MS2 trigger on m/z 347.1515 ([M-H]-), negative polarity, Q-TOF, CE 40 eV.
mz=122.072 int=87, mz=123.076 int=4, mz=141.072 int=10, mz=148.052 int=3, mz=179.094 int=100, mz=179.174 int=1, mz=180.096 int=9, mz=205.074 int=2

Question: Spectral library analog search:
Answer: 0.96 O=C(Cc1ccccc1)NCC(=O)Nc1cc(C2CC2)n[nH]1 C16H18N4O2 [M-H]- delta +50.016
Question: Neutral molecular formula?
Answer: C20H20N4O2
Question: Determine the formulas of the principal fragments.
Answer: 179.094 C8H11N4O-; 141.072 C11H9-; 122.072 C6H8N3-
Question: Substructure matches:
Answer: amide, benzene ring, pyrazole
Question: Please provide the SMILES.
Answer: O=C(Cc1cccc2ccccc12)NCC(=O)Nc1cc(C2CC2)n[nH]1
